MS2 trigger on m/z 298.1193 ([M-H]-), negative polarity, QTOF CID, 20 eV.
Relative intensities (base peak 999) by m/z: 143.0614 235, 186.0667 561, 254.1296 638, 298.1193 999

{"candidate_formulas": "C14H19F2N3S (-0.7 ppm), C16H17N3O3 (-1.4 ppm), C9H17N9OS (-3.7 ppm), C10H22ClN3O5 (+5.9 ppm); 31 CHNOPSFCl formulas within 10 ppm", "formula": "C16H17N3O3", "precursor_ion": "C16H16N3O3-", "fragments": "254.1296 C15H16N3O-; 186.0667 C10H8N3O-; 143.0614 C9H7N2-", "neutral_losses": "CO2 (carbon dioxide) to 254.1296", "groups": "carboxylic acid; amide; benzene ring; pyrrolidine; imidazole", "smiles": "CC1(C(=O)O)CCN(C(=O)c2cncn2-c2ccccc2)C1"}
